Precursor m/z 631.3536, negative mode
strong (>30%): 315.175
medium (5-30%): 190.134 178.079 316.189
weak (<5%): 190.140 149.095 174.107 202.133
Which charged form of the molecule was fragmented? [2M-H]-. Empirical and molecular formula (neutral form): C16H21FN6. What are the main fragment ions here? 315.175 C16H20FN6-, 190.134 C11H16N3-, 178.079 C9H9FN3-. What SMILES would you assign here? CC(C)c1n[nH]c(C2CN(c3cc(F)ncn3)CC2C2CC2)n1. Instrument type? Bruker timsTOF Pro 2. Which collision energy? 60 eV. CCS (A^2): 256.9.
